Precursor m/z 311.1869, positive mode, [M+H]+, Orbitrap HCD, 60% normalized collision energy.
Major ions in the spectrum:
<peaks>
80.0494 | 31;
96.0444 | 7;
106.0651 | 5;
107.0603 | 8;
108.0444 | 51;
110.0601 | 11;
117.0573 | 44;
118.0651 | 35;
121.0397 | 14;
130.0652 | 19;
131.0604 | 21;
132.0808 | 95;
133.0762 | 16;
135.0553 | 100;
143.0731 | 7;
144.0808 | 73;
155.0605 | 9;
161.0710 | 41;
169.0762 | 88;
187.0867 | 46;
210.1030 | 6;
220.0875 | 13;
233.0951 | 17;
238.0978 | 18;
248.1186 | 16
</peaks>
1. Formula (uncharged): C18H22N4O
2. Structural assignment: CN(C)C(=O)c1cccnc1N1CCC(c2ccccn2)CC1
